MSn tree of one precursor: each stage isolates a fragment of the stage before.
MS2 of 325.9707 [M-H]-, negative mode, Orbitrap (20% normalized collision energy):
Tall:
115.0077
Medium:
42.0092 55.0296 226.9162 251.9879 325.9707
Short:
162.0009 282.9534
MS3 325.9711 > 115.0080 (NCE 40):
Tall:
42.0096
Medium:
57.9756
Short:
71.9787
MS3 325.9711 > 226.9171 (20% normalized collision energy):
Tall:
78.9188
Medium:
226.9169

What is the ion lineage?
C10H9BrN5OS- -(C8H6BrNO)-> C2H3N4S-
C10H9BrN5OS- -(C2H5N5)-> C8H4BrOS-
Identify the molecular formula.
C10H10BrN5OS
Structure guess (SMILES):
Cn1nnnc1SCC(=O)Nc1cccc(Br)c1
Annotated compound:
N-(3-bromophenyl)-2-[(1-methyl-1H-tetraazol-5-yl)sulfanyl]acetamide
